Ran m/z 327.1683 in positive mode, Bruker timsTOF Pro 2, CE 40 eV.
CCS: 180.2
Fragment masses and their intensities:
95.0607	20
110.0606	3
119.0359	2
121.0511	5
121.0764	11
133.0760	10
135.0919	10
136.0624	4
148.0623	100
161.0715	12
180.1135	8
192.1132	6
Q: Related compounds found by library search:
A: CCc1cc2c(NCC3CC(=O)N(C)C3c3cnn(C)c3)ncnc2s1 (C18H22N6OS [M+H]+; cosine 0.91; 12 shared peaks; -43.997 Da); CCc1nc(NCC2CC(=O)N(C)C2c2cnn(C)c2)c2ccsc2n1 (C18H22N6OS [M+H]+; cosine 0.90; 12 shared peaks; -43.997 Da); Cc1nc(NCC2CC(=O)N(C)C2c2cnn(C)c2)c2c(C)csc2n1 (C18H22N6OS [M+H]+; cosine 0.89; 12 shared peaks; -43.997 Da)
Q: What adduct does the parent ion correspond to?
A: [M+H]+
Q: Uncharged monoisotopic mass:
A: 326.1604
Q: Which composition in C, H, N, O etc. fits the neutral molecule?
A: C15H18N8O
Q: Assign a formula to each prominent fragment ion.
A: 161.0715 C9H9N2O+; 148.0623 C6H6N5+; 135.0919 C8H11N2+; 121.0764 C7H9N2+; 95.0607 C5H7N2+
Q: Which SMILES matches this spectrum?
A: CN1C(=O)CC(CNc2ncnc3[nH]ncc23)C1c1cnn(C)c1
